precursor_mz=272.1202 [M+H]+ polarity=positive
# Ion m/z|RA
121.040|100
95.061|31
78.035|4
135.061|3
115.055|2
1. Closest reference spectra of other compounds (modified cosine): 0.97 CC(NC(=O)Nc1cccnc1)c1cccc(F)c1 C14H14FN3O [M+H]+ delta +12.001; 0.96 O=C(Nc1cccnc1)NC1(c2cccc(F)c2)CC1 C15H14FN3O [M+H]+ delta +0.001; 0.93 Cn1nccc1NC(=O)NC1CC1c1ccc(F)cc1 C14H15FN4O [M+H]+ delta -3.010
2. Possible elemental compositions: C12H15F2N3O2 (-1.1 ppm), C15H14FN3O (+3.1 ppm), C15H17N3S (-5.1 ppm), C10H23ClNO3P (+9.3 ppm); 21 CHNOPSFCl formulas within 10 ppm
3. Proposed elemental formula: C15H14FN3O
4. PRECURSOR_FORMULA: C15H15FN3O+
5. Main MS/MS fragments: 135.061 C9H8F+; 121.040 C6H5N2O+
6. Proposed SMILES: O=C(Nc1cccnc1)NC1(c2ccccc2F)CC1
7. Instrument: Bruker timsTOF Pro 2
8. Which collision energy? 40 eV
9. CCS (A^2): 163.7
